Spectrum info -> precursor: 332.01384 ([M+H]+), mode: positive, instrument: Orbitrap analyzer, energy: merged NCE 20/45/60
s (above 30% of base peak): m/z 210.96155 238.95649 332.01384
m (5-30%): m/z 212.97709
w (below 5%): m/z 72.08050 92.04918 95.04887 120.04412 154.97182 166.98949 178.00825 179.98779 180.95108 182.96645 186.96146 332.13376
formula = C16H10ClNO3S
rdbe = 12
smiles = O=C(Nc1ccccc1)c1sc2cc3c(cc2c1Cl)OCO3
